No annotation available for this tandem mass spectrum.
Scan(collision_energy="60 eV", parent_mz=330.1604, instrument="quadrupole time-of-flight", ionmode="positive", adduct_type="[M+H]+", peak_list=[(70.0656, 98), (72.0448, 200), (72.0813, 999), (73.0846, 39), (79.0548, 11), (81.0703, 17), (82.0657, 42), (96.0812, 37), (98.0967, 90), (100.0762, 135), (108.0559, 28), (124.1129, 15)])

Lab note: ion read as [M+H]+, so M = 330.1604 - 1.0073 = 329.1531 Da.
40 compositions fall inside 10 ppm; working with C13H23N5O3S (+2.9 ppm; RDBE 5).
Interpreting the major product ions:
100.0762 C5H10NO+, loss of C8H14N4O2S
98.0967 C6H12N+, loss of C7H12N4O3S
96.0812 C6H10N+, loss of C7H14N4O3S
82.0657 C5H8N+, loss of C8H16N4O3S
72.0813 C4H10N+, loss of C9H14N4O3S
72.0448 C3H6NO+, loss of C10H18N4O2S
70.0656 C4H8N+, loss of C9H16N4O3S
Portions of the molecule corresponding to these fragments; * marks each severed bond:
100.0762 *C(C)C(=O)N(C)C
98.0967 *CC1CCCN(*)C1
96.0812 *CC1CCCN(*)C1
82.0657 *C1CCCN(*)C1
Everything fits N,N-dimethyl-2-({3-[(1H-1,2,4-triazol-1-yl)methyl]piperidin-1-yl}sulfonyl)propanamide, C13H23N5O3S, SMILES O=S(=O)(C(C)C(=O)N(C)C)N1CCCC(Cn2cncn2)C1.
